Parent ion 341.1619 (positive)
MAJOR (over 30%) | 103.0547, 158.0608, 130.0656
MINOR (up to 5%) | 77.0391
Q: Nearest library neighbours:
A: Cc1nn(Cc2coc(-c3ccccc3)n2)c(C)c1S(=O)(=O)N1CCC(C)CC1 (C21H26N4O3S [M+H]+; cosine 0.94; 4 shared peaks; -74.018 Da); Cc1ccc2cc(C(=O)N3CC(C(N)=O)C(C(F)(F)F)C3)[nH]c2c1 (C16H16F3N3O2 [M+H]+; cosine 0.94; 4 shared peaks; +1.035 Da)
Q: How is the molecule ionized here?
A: [M+H]+
Q: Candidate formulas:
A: C11H26ClN6O2P (+0.8 ppm), C14H28O7S (-2.8 ppm), C18H20N4O3 (+3.2 ppm), C18H20F4N2 (-4.8 ppm), C23H20N2O (-8.6 ppm); 47 CHNOPSFCl formulas within 10 ppm
Q: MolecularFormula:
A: C18H20N4O3
Q: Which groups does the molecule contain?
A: amide, methoxy, benzene ring, indole, pyrrolidine
Q: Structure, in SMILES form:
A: COC1CC(c2nnc(C)o2)N(C(=O)c2cc3ccc(C)cc3[nH]2)C1
Q: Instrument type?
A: Bruker timsTOF Pro 2
Q: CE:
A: 60 eV
Q: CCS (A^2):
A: 183.0
